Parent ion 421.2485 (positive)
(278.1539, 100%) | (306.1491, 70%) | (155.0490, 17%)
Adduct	[M+H]+
Neutral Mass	420.2413
Candidate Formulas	C26H32N2O3 (-0.2 ppm), C17H34FN6O3P (-0.4 ppm), C14H32F4N8S (+1.3 ppm), C23H33FN2O4 (-2.9 ppm); 34 CHNOPSFCl formulas within 5 ppm
Formula	C26H32N2O3
Smiles	O=C(C1CC2CCCCC2N1C(=O)c1ccc2ccccc2c1)N1CCCC(O)CC1
Instrument	Orbitrap ID-X
Collision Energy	20% (normalized)
